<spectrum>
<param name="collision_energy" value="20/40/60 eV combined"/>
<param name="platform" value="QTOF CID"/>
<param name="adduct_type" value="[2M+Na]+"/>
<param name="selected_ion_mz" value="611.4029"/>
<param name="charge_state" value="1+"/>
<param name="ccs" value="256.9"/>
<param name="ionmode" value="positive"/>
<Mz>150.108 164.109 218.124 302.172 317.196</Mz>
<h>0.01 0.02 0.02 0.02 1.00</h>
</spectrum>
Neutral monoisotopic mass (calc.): 294.2056. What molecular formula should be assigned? C15H26N4O2. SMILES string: CCC1CN(C)CCN1C(=O)COc1c(C)nn(C)c1C.
